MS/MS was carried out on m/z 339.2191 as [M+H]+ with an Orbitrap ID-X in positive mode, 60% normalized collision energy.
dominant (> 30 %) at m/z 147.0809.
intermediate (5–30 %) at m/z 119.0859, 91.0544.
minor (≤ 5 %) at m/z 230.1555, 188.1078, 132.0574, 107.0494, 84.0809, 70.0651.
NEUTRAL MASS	338.2107
CANDIDATE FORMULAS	C10H27FN10S (-2.0 ppm), C19H31ClN2O (-2.0 ppm), C16H34O5S (-2.6 ppm), C20H26N4O (+3.4 ppm); 13 CHNOPSFCl formulas within 5 ppm
FORMULA	C20H26N4O
FRAGMENTS	147.0809 C10H11O+, 119.0859 C9H11+, 91.0544 C7H7+
DIAGNOSTIC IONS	107.0494 = hydroxybenzyl, 91.0544 = benzyl/tropylium
GROUPS	tertiary amine; benzene ring; piperidine; pyrimidine
SMILES	CN(c1ccncn1)C1CCN(CCc2ccc3c(c2)CCO3)CC1
